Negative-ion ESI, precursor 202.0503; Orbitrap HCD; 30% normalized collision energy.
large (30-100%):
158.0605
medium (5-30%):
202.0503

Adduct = [M-H]-
Neutral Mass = 203.0582
Candidate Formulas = C6H10ClN5O (+0.9 ppm), C5H10N5O2P (+1.8 ppm), C9H11F2NS (-2.2 ppm), C6H9F4NO2 (+3.1 ppm), C11H9NO3 (-3.3 ppm)
Formula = C11H9NO3
Neutral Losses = CO2 (carbon dioxide) to 158.0605
Rdbe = 8
Name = 4-hydroxy-8-methylquinoline-3-carboxylic acid
Smiles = c12cccc(C)c1[nH]cc(C(=O)O)c2=O
